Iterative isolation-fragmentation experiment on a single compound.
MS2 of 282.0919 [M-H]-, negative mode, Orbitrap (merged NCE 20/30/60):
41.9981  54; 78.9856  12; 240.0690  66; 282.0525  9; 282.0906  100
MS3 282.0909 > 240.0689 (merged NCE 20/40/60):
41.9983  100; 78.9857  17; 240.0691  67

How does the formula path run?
C12H16N3O3S- -(CH2N2)-> C11H14NO3S-
Candidate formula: C12H17N3O3S. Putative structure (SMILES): CC(C)c1ccc(C(=O)N=C(N)N)cc1S(C)(=O)=O.
